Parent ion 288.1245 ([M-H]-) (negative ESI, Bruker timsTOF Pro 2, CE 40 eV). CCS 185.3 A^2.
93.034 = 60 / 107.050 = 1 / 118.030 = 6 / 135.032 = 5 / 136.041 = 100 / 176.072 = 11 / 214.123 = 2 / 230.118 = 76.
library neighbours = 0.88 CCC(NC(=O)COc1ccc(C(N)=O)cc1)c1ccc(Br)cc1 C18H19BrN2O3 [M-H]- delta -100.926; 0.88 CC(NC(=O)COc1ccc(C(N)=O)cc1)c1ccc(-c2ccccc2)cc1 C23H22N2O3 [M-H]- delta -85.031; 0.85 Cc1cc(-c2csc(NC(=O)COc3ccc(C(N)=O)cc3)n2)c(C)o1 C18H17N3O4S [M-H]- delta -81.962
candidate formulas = C7H21FN5O4P (+0.9 ppm), C16H19NO4 (+1.3 ppm), C14H16FN5O (-7.3 ppm); 22 CHNOPSFCl formulas within 10 ppm
formula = C16H19NO4
precursor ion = C16H18NO4-
fragments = 230.118 C14H16NO2-, 136.041 C7H6NO2-, 93.034 C6H5O-
smiles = C1(C)(NC(=O)c2ccc(OCC(=O)O)cc2)CC=CCC1
